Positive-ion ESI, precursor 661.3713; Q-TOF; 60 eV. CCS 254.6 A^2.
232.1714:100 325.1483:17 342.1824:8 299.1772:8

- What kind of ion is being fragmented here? [2M+Na]+
- What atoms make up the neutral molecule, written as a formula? C17H25N3O3
- What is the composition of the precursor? C34H50N6NaO6+
- MS2 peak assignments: 232.1714 C15H22NO+
- Structure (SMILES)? COc1ccccc1CC1CCCN(C(C)C(=O)NC(N)=O)C1
